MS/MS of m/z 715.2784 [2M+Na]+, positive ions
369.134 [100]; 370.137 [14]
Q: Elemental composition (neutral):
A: C17H19FN4O3
Q: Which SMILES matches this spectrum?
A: O=C(O)CCC1CCCCN1C(=O)c1cnn(-c2ccc(F)cc2)n1
Q: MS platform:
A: Bruker timsTOF Pro 2
Q: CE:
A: stepped 20/40/60 eV
Q: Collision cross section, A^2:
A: 256.4
